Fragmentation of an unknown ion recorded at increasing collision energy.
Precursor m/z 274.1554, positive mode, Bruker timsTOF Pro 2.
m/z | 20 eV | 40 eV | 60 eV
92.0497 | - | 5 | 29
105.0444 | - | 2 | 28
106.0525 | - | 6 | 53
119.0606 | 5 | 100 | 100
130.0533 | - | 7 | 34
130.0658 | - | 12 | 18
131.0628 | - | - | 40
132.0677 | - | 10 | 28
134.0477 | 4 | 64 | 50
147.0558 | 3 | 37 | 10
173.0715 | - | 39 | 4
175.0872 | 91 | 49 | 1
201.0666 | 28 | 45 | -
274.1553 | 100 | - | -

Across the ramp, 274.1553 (C15H20N3O2+) is the base peak at the low end and 119.0606 (C7H7N2+) at the high end.
ADDUCT: [M+H]+
FRAGMENTS: 201.0666 C11H9N2O2+; 175.0872 C10H11N2O+; 173.0715 C10H9N2O+; 147.0558 C8H7N2O+; 134.0477 C7H6N2O+; 132.0677 C8H8N2+; 130.0533 C8H6N2+; 119.0606 C7H7N2+
FORMULA: C15H19N3O2
SMILES: CC(C)CNC(=O)c1ccc2[nH]c(=O)n(C3CC3)c2c1
